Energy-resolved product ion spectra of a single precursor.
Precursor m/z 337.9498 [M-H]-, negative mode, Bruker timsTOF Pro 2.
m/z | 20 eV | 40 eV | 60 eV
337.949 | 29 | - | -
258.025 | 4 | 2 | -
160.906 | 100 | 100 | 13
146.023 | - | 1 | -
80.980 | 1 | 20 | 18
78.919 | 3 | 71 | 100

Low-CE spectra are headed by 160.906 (C4H2BrS-); high-CE spectra are headed by 78.919 (Br-).
{"fragments": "160.906 C4H2BrS-, 80.980 C4HS-, 78.919 Br-", "formula": "C13H10BrNO3S", "smiles": "O=C(Nc1ccc2c(c1)OCCO2)c1ccc(Br)s1"}
